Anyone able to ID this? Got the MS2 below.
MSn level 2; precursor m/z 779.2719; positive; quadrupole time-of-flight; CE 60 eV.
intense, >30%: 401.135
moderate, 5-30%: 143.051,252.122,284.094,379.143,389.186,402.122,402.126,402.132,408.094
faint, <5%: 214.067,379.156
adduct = [2M+Na]+
formula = C22H22N2O2S
smiles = COc1cccc(CC(=O)NC2CCCc3nc(-c4ccccc4)sc32)c1
